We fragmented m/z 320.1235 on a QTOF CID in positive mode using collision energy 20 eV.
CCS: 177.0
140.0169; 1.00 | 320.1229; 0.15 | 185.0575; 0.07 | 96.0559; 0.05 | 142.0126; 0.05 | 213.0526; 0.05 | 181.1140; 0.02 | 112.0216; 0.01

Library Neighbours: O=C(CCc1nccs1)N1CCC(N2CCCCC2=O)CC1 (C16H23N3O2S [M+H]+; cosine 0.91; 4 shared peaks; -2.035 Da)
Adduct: [M+H]+
Candidate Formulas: C16H18FN3OS (+2.4 ppm), C14H20F2NO3P (+4.2 ppm), C8H23ClN5O4P (-4.4 ppm), C19H17N3S (+6.0 ppm); 48 CHNOPSFCl formulas within 10 ppm
Formula: C16H18FN3OS
Fragments: 140.0169 C6H6NOS+
Groups: amide, aniline nitrogen, benzene ring, piperazine, thiazole, aryl fluoride
Smiles: s1ccnc1CCC(=O)N1CCN(c2ccccc2F)CC1
